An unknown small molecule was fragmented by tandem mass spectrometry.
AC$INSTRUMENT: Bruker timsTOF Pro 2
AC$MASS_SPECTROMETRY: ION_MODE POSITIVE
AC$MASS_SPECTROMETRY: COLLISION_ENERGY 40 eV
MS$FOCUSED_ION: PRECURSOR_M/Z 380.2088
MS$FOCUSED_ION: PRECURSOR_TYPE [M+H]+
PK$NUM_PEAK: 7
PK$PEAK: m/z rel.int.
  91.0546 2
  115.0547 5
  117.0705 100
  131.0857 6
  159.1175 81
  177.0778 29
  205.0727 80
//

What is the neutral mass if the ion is [M+H]+? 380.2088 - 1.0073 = 379.2015 Da.
Mass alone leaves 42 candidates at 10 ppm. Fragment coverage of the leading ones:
C18H26FN5O3 -1.2 ppm, 100%
C21H25N5O2 +1.8 ppm, 100%
C21H33NOS2 +3.1 ppm, 100%
C16H26ClN9 +4.1 ppm, 100%
C18H29N5O2S -7.0 ppm, 100%
Fragment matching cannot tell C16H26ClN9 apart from C21H25N5O2; the correct formula is C21H25N5O2 (+1.8 ppm, RDBE 12).
Given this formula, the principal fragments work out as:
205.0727 C9H9N4O2+, loss of C12H17N
177.0778 C8H9N4O+, loss of C13H17NO
159.1175 C12H15+, loss of C9H11N5O2
131.0857 C10H11+, loss of C11H15N5O2
117.0705 C9H9+, loss of C12H17N5O2
115.0547 C9H7+, loss of C12H19N5O2
Product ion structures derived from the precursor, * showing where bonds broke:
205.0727 *C(=O)CCc1nc2c(cnn2C)c(=O)[nH]1
177.0778 *CCc1nc2c(cnn2C)c(=O)[nH]1
159.1175 *C1CCC(C)(C)c2ccccc21
131.0857 *CC(C)(C)c1ccccc1*
Structure: C1CC(NC(=O)CCc2nc3c(cnn3C)c(=O)[nH]2)c2ccccc2C1(C)C (C21H25N5O2).
